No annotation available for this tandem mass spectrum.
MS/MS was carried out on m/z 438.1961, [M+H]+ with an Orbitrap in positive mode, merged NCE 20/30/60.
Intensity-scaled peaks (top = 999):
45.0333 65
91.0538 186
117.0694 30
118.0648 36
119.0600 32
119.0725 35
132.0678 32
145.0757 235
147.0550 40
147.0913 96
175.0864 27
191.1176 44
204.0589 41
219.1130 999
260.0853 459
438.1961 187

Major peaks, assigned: 260.0853 C13H14N3OS+; 219.1130 C12H15N2O2+; 145.0757 C9H9N2+. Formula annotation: C23H27N5O2S. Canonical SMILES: CCn1c(Cc2ccccc2)nnc1SCC(=O)Nc1ccccc1N1CCOCC1.
